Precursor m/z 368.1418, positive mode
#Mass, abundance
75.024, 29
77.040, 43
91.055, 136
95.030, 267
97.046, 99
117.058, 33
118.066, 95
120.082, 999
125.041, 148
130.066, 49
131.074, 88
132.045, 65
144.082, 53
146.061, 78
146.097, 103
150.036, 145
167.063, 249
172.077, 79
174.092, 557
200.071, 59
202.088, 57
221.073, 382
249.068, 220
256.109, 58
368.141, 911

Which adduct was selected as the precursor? [M+H]+
Anyone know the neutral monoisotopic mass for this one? 367.1332
From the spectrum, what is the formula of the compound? C20H18FN3O3
Assign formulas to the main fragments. 249.068 C12H10FN2O3+, 221.073 C11H10FN2O2+, 167.063 C8H8FN2O+, 125.041 C7H6FO+, 95.030 C6H4F+
Connectivity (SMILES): C1C(=O)N(c2ccc(C)cc2)CC1c1nc(COc2cccc(F)c2)no1
Instrument: Bruker timsTOF Pro 2
CE: stepped 20/40/60 eV
Collision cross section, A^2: 181.0
